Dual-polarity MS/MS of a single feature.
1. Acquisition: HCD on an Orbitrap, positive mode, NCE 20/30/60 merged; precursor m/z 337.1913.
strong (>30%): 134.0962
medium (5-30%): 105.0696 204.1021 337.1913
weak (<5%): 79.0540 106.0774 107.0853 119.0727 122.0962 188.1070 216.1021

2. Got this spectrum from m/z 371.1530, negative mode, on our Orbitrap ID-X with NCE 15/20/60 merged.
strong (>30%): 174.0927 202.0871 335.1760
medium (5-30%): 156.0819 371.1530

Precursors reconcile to 336.1840 from 337.1913 as [M+H]+, 336.1836 from 371.1530 as [M+Cl]-.
1. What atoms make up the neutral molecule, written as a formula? C21H24N2O2
2. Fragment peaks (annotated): from the [M+Cl]- precursor, 335.1760 C21H23N2O2-; 202.0871 C12H12NO2-; 174.0927 C11H12NO-; 156.0819 C11H10N-
3. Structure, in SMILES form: Cc1ccc(NC(=O)C2CC(=O)N(c3ccc(C)cc3C)C2)c(C)c1
